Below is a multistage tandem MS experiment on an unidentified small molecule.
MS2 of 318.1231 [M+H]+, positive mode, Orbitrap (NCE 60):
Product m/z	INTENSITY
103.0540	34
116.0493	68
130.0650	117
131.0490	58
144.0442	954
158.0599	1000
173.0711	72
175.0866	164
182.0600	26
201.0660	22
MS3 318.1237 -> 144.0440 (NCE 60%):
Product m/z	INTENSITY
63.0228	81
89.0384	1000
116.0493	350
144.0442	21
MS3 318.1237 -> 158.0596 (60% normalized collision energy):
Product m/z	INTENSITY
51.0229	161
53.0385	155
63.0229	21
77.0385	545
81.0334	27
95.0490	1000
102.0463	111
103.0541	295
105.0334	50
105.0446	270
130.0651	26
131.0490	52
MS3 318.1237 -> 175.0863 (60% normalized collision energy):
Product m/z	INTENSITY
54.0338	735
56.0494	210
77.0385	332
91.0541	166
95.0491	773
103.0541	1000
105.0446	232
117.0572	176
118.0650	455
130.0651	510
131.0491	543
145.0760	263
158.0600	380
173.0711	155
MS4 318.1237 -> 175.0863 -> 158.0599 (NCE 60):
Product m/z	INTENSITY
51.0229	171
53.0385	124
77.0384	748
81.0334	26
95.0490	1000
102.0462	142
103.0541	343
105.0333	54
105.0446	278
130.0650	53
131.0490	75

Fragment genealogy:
C19H16N3O2+ -(C10H10N2O)-> C9H6NO+
C19H16N3O2+ -(C9H8N2O)-> C10H8NO+
C19H16N3O2+ -(C9H5NO)-> C10H11N2O+ -(H3N)-> C10H8NO+
FORMULA: C19H15N3O2
SMILES: c1(C(=O)NCc2ccc(-c3ccoc3)nc2)c[nH]c2ccccc12
